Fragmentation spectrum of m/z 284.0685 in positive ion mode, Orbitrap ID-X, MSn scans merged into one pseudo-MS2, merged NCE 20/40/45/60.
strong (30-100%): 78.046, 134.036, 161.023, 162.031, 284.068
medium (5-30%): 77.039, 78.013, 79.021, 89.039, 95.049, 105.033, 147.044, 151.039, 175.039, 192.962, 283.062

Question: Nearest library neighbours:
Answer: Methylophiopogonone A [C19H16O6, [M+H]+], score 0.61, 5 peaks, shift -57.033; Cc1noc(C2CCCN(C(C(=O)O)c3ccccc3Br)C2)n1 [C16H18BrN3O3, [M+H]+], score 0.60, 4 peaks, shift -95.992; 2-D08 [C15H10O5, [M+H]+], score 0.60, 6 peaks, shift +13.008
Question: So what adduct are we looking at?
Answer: [M]+
Question: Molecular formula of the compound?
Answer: C16H12O5
Question: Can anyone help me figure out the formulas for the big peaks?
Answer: 162.031 C9H6O3+; 161.023 C9H5O3+; 134.036 C8H6O2+; 105.033 C7H5O+; 95.049 C6H7O+; 89.039 C7H5+; 78.046 C6H6+; 77.039 C6H5+
Question: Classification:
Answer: Isoflavonoids / Furanoisoflavonoids
Question: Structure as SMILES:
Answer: Oc1ccc2c(c1)OCC1c3cc4c(cc3OC21)OCO4
Question: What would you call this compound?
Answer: (-)-Maackiain
Question: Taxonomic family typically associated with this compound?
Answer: Fabaceae
